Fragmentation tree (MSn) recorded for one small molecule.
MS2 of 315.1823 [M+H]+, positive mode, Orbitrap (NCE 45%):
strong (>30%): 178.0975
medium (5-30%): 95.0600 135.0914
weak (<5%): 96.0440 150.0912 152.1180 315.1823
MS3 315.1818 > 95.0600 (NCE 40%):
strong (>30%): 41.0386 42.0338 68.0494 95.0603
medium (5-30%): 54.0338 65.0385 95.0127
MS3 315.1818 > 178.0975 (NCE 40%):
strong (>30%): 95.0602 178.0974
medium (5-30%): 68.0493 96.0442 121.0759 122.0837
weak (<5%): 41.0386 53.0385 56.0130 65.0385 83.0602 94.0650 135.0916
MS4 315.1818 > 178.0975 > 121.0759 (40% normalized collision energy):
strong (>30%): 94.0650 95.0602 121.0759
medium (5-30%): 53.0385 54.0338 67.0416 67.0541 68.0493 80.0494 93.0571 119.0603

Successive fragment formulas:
C17H23N4O2+ -(C12H16N2O2)-> C5H7N2+
C17H23N4O2+ -(C8H11NO)-> C9H12N3O+ -(C2H3NO)-> C7H9N2+
FORMULA	C17H22N4O2
NAME	N-(4-ethoxyphenyl)-3-[(4-methyl-1H-pyrazol-1-yl)methyl]azetidine-1-carboxamide
SMILES	CCOc1ccc(NC(=O)N2CC(Cn3cc(C)cn3)C2)cc1
